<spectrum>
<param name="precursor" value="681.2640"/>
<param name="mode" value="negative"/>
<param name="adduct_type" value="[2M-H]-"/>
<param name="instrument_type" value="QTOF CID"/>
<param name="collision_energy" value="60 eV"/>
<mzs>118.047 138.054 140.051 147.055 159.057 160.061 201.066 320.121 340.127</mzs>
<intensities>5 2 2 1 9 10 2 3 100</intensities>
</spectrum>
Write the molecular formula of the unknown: C16H18F3N3O2
Formula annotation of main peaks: 320.121 C16H16F2N3O2-; 159.057 C9H7N2O-; 118.047 C5H6F2N-
Which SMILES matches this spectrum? C=CCN(CC(F)(F)F)C(=O)CCc1c(C)[nH]c(=O)c(C#N)c1C
Molecule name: 3-(5-cyano-2,4-dimethyl-6-oxo-1,6-dihydropyridin-3-yl)-N-(prop-2-en-1-yl)-N-(2,2,2-trifluoroethyl)propanamide
